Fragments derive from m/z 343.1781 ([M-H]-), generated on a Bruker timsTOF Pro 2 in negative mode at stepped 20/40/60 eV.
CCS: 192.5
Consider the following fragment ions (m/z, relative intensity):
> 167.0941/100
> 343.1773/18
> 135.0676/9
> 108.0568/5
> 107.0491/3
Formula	C18H24N4O3
Name	1-[(3S,4S)-3-methoxy-4-(1H-1,2,3-triazol-4-yl)pyrrolidin-1-yl]-2-(3-propoxyphenyl)ethan-1-one
Smiles	CCCOc1cccc(CC(=O)N2CC(OC)C(c3c[nH]nn3)C2)c1
